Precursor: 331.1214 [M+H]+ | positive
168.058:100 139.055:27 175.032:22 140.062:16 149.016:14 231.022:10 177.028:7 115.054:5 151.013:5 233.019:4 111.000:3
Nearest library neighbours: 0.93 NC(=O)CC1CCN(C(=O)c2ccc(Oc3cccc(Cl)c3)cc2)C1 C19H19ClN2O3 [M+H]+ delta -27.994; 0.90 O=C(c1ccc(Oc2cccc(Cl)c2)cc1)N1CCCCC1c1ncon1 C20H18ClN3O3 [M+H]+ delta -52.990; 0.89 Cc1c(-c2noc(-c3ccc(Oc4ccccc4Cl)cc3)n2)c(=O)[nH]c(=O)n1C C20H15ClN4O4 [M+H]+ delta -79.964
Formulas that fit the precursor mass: C18H19ClN2O2 (+1.9 ppm), C10H17F3N4O5 (-3.0 ppm), C12H26O6S2 (-9.0 ppm); 65 CHNOPSFCl formulas within 10 ppm
Assigned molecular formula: C18H19ClN2O2
Determine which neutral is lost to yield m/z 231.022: C5H12N2
Translate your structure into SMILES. NC1CCCN(C(=O)c2ccc(Oc3cccc(Cl)c3)cc2)C1
Instrument: Bruker timsTOF Pro 2
Energy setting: 60 eV
CCS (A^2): 188.5
